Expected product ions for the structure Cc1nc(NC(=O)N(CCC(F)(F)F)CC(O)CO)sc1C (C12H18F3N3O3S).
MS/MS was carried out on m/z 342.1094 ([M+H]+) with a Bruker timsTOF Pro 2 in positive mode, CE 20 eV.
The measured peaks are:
strong (>30%): 155.0279 [C6H7N2OS+] 188.0898 [C6H13F3NO2+]
medium (5-30%): 342.1096 [C12H19F3N3O3S+]
weak (<5%): 129.0484 [C5H9N2S+] 157.0246
